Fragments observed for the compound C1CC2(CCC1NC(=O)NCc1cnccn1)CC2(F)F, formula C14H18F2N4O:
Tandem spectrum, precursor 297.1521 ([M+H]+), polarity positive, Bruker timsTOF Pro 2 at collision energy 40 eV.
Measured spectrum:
[93.0450, 100] (C5H5N2+),[97.0452, 5] (C6H6F+),[105.0701, 3] (C8H9+),[110.0718, 76] (C5H8N3+),[136.0512, 4] (C6H6N3O+)
Ion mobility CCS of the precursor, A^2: 172.9
